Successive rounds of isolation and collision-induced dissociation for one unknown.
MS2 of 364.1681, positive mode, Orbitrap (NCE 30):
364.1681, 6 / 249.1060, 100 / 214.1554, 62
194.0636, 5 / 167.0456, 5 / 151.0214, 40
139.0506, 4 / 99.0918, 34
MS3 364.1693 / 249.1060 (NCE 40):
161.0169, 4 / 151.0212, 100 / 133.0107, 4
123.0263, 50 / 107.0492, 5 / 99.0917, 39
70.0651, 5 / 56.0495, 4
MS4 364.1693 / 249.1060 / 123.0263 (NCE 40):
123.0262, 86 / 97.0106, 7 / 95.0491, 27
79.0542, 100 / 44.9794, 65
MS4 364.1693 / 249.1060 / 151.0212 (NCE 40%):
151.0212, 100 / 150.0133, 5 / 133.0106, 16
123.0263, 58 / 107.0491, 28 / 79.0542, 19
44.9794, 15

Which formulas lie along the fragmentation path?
C18H26N3O3S+, minus C5H9NO2 gives C13H17N2OS+, minus C6H10N2O gives C7H7S+
C18H26N3O3S+, minus C5H9NO2 gives C13H17N2OS+, minus C5H10N2 gives C8H7OS+
Question: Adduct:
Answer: [M+H]+
Question: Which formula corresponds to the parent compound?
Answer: C18H25N3O3S
Question: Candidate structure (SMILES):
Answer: C1CN(CC(=O)N2CCOCC2)CCN1C(=O)C1CC1c1ccsc1
